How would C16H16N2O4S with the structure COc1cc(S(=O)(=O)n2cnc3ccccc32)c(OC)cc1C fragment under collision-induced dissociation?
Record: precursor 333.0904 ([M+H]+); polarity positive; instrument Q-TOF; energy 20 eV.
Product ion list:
91.0543 -> 8
119.0496 -> 8
121.0652 -> 14
123.0809 -> 62
151.0759 -> 100
167.0707 -> 41
215.0378 -> 60
333.0905 -> 29
CCS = 172.7
